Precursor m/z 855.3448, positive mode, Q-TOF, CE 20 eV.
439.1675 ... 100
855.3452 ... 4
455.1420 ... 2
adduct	[2M+Na]+
formula	C20H22F2N6O2
rdbe	12
